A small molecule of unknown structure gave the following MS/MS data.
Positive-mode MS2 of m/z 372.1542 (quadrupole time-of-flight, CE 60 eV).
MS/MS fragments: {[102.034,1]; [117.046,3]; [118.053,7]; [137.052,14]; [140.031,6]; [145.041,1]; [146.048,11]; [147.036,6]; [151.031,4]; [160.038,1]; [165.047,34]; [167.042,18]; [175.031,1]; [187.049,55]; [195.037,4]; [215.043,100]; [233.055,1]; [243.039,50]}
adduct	[M+H]+
formula	C17H20F3N3O3
rdbe	8
groups	amide, methoxy, benzene ring, pyrrolidine, imidazole, trifluoromethyl
smiles	COCC1(C)CCN(C(=O)c2ccc3c(c2)[nH]c(=O)n3CC(F)(F)F)C1
